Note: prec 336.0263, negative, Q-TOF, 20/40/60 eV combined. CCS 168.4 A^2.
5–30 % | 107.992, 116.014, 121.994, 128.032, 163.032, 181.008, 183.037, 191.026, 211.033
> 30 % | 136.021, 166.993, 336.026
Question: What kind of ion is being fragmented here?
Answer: [M-H]-
Question: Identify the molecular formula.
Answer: C14H9F2N3O3S
Question: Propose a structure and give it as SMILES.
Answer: c1c(F)ccc(NC(=O)Cn2c(-c3cccs3)noc2=O)c1F
